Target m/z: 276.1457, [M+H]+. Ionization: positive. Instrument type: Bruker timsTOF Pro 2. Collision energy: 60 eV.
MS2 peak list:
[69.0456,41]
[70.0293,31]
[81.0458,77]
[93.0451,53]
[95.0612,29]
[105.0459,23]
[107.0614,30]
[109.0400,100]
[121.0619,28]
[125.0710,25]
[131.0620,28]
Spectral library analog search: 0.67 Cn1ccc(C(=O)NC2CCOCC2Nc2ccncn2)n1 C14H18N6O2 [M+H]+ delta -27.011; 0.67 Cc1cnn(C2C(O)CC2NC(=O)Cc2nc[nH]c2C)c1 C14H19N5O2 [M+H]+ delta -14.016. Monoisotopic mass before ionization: 275.1382. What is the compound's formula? C13H17N5O2. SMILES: COc1ccnc(N2CCOC(Cn3cccn3)C2)n1.
